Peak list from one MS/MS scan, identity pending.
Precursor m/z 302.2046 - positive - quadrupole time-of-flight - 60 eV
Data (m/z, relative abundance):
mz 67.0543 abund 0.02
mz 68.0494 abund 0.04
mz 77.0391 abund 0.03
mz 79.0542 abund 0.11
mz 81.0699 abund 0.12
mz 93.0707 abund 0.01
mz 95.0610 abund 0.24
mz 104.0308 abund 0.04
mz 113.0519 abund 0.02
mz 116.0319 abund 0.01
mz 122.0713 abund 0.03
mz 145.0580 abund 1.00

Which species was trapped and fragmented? [M+H]+
What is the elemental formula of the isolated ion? C15H26F2N3O+
Which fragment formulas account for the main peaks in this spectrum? 145.0580 C6H7F2N2+; 81.0699 C6H9+; 79.0542 C6H7+; 68.0494 C4H6N+
What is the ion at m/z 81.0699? C6H9+
The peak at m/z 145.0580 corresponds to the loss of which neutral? C9H19NO
Provide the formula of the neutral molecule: C15H25F2N3O
Total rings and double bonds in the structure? 4
Inferred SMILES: C(NC(C(C)C)C1(CO)CCC1)c1cn(C)nc1C(F)F
Annotated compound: {1-[1-({[3-(difluoromethyl)-1-methyl-1H-pyrazol-4-yl]methyl}amino)-2-methylpropyl]cyclobutyl}methanol
